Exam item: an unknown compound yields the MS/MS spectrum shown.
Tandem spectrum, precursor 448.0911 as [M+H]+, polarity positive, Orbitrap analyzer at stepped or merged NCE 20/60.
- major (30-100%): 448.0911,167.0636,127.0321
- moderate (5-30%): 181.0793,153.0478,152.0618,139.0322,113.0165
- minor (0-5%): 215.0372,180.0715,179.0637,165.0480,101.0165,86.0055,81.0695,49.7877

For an [M+H]+ ion, the uncharged species has mass 448.0911 - 1.0073 = 447.0838 Da.
Mass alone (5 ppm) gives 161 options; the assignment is C21H22ClN3O2S2, error -0.8 ppm, RDBE 12.
Annotated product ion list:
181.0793 C9H13N2S+, loss of C12H10ClNO2S
179.0637 C9H11N2S+, loss of C12H12ClNO2S
167.0636 C8H11N2S+, loss of C13H12ClNO2S
165.0480 C8H9N2S+, loss of C13H14ClNO2S
153.0478 C7H9N2S+, loss of C14H14ClNO2S
152.0618 C12H8+, loss of C9H15ClN3O2S2
139.0322 C6H7N2S+, loss of C15H16ClNO2S
127.0321 C5H7N2S+, loss of C16H16ClNO2S
113.0165 C4H5N2S+, loss of C17H18ClNO2S
Substructures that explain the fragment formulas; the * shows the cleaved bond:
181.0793 *CC1CCCN(c2nccs2)C1
179.0637 *CC1CCCN(c2nccs2)C1
167.0636 *C1CCCN(c2nccs2)C1
165.0480 *C1CCCN(c2nccs2)C1
Assigned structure N1(c2nccs2)CCCC(CNS(=O)(=O)c2cccc(-c3ccc(Cl)cc3)c2)C1; molecular formula C21H22ClN3O2S2.
